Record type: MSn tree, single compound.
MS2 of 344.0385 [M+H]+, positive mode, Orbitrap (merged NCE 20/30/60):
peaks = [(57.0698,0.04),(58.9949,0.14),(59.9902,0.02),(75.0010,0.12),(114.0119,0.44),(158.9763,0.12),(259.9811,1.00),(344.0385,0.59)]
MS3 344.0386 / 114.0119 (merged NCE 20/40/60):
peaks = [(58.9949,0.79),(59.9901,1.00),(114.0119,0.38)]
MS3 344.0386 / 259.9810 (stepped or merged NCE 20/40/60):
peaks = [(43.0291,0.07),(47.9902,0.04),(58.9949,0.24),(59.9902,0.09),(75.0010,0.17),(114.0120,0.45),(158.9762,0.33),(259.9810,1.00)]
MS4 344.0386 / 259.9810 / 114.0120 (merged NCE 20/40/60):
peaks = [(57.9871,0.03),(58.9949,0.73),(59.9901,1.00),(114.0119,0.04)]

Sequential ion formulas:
C14H16Cl2N3OS+, minus C11H12Cl2O gives C3H4N3S+
C14H16Cl2N3OS+, minus C5H8O gives C9H8Cl2N3S+, minus C6H4Cl2 gives C3H4N3S+
1. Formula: C14H15Cl2N3OS
2. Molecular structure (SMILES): CCCCC(=O)Nc1nnc(Cc2ccc(Cl)cc2Cl)s1
